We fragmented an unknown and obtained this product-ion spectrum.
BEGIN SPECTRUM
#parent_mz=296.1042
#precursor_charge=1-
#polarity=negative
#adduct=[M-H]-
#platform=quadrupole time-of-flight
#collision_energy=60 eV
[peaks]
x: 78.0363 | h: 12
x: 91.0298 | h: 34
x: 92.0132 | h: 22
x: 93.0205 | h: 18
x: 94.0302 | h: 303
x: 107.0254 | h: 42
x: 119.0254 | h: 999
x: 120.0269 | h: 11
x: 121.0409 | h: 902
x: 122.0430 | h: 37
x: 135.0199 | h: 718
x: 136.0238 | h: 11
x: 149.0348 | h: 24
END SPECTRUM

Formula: C16H15N3O3
Smiles: CCc1cccc(NC(=O)Cn2c(=O)oc3cccnc32)c1
Name: N-(3-ethylphenyl)-2-{2-oxo-2H,3H-[1,3]oxazolo[4,5-b]pyridin-3-yl}acetamide
